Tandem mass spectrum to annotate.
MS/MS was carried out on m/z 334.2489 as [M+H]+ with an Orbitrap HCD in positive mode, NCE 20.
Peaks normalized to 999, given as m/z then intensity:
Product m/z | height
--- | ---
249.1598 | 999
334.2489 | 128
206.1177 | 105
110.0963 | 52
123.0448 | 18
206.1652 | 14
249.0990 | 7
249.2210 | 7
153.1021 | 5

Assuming [M+H]+, subtracting the adduct gives 334.2489 - 1.0073 = 333.2416 Da for the neutral.
6 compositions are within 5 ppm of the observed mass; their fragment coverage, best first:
C19H31N3O2 0.0 ppm, 98%
C12H31N9S -2.1 ppm, 6%
C16H32FN3O3 -3.4 ppm, 5%
C12H28FN9O +4.6 ppm, 5%
C14H32ClN7 +2.6 ppm, 4%
m/z 153.1021 is explained by C19H31N3O2 as C8H13N2O+; no subformula of C12H31N9S matches it.
The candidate C19H31N3O2 wins on explained fragment intensity; error 0.0 ppm, RDBE 6.
Interpreting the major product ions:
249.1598 C14H21N2O2+, loss of piperidine (C5H11N)
206.1177 C12H16NO2+, loss of C7H16N2
110.0963 C7H12N+, loss of C12H20N2O2
Fragmentation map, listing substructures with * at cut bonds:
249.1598 *C1(CNC(=O)c2oc(C)cc2C)CCN(C)CC1
110.0963 *CC1(*)CCN(C)CC1
With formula C19H31N3O2, the structure that explains the spectrum is Cc1cc(C)c(C(=O)NCC2(N3CCCCC3)CCN(C)CC2)o1.
